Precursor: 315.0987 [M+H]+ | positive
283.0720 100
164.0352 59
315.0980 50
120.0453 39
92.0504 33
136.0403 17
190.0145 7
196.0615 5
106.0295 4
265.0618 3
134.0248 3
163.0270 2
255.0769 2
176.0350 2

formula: C16H14N2O5
precursor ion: C16H15N2O5+
fragments: 283.0720 C15H11N2O4+; 164.0352 C8H6NO3+; 120.0453 C7H6NO+
neutral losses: CH4O (methanol) to 283.0720
rdbe: 11
smiles: c1(NC(=O)Cc2cccnc2)cc2c(cc1C(=O)OC)OCO2
instrument: Bruker timsTOF Pro 2
collision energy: 20/40/60 eV combined
ccs: 179.8
